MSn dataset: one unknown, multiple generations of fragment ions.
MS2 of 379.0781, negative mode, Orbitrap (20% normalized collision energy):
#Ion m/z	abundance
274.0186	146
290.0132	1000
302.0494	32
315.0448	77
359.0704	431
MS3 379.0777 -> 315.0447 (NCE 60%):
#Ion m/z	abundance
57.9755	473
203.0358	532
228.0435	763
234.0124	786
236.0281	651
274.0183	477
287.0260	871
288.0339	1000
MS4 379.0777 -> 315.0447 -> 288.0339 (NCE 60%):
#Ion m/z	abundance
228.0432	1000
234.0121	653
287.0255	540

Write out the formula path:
C18H12FN6OS- -(C2H5FO)-> C16H7N6S- -(CHN)-> C15H6N5S-
{"adduct": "[M-H]-", "formula": "C18H13FN6OS", "smiles": "N#Cc1ccc(-c2c(-c3ncn[nH]3)sc(N3CCOCC3)c2C#N)c(F)c1"}
